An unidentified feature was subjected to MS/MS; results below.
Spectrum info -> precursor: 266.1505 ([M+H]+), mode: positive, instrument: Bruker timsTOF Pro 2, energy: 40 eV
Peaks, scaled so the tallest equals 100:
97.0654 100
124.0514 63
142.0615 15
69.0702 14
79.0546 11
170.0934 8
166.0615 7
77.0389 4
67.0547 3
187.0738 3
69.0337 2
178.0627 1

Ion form [M+H]+; neutral M computed as 266.1505 - 1.0073 = 265.1432.
Searched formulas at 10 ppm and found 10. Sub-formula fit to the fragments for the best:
C13H19N3O3 +2.2 ppm, 99%
C11H24NO4P -4.0 ppm, 94%
C7H20N7O2P +6.1 ppm, 95%
Going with C13H19N3O3 here - most fragments fit it, +2.2 ppm off, RDBE 6.
Fragment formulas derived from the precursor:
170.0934 C7H12N3O2+, loss of C6H8O
166.0615 C7H8N3O2+, loss of C6H12O
142.0615 C5H8N3O2+, loss of C8H12O
124.0514 C5H6N3O+, loss of C8H14O2
97.0654 C6H9O+, loss of C7H11N3O2
79.0546 C6H7+, loss of C7H13N3O3
69.0702 C5H9+, loss of C8H11N3O3
Annotated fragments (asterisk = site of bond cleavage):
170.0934 *Nc1nn(C)cc1C(=O)OCC
166.0615 *Nc1nn(C)cc1C(=O)OCC
142.0615 *Nc1nn(C)cc1C(=O)O*
97.0654 *C(=O)C1CC1(C)C
It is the C13H19N3O3 compound drawn as O=C(Nc1nn(C)cc1C(=O)OCC)C1CC1(C)C.
